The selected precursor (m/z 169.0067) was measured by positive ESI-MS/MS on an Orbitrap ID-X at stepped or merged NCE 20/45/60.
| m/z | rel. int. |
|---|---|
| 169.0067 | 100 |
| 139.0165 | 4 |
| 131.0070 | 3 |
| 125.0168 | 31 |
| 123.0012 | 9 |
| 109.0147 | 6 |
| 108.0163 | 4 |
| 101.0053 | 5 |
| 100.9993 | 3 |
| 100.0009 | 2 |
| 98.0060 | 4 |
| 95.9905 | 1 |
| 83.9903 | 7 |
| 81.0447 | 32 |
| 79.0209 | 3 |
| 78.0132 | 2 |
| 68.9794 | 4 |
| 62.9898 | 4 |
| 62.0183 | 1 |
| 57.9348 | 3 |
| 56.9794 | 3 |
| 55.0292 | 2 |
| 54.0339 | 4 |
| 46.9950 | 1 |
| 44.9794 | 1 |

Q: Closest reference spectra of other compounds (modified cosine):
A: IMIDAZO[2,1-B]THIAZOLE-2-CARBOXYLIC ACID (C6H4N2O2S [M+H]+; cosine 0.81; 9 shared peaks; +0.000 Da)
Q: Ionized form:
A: [M+H]+
Q: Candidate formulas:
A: C6H4N2O2S (+0.4 ppm), C5H6ClFO3 (+2.8 ppm), C4H6FO4P (+3.9 ppm)
Q: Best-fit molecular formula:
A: C6H4N2O2S
Q: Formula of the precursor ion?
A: C6H5N2O2S+
Q: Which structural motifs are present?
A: carboxylic acid; imidazole; thiazole
Q: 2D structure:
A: O=C(O)c1csc2nccn12
